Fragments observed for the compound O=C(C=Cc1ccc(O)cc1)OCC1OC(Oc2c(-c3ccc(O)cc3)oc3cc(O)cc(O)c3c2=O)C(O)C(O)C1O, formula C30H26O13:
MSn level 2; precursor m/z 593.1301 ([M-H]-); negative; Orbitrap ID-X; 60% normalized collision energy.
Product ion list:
**dominant [over 30%]** 227.0341 [C13H7O4-] 255.0288 [C14H7O5-] 284.0314 [C15H8O6-]
**intermediate [5 to 30%]** 119.0501 [C8H7O-] 145.0292 [C9H5O2-] 151.0034 [C7H3O4-] 229.0498 [C13H9O4-] 256.0368 [C14H8O5-] 257.0440 [C14H9O5-] 285.0392 [C15H9O6-]
**minor [up to 5%]** 117.0343 [C8H5O-] 185.0595 [C12H9O2-]
